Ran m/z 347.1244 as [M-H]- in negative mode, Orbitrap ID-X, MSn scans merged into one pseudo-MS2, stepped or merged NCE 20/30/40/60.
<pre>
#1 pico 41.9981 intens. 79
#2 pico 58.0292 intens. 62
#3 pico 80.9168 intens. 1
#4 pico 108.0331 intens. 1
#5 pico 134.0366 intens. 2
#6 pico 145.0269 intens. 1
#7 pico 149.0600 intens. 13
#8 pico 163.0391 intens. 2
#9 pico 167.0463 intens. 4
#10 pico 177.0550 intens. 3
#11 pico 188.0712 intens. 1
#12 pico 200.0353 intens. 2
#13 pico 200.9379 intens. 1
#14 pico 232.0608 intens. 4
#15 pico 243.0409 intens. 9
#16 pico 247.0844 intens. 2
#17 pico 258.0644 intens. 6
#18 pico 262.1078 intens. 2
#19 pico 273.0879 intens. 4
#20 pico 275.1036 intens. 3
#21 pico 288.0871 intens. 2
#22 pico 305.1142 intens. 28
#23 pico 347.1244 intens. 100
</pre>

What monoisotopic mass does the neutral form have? 348.1321
Which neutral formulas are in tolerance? C17H20N2O6 (-1.3 ppm), C16H26FO3PS (-2.2 ppm), C18H21FN2O2S (+2.6 ppm), C16H23F2O4P (+4.2 ppm); 41 CHNOPSFCl formulas within 5 ppm
Which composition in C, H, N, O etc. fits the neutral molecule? C17H20N2O6
Determine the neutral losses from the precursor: C2H2O (ketene) to 305.1142
Signature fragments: 41.9981 = cyanate
Identify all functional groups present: ester, amide, imide, methoxy, urea, benzene ring
Proper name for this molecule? methyl 3-acetyl-4-(3,4-dimethoxyphenyl)-6-methyl-2-oxo-1,2,3,4-tetrahydropyrimidine-5-carboxylate
Molecular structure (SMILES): COC(=O)C1=C(C)NC(=O)N(C(C)=O)C1c1ccc(OC)c(OC)c1
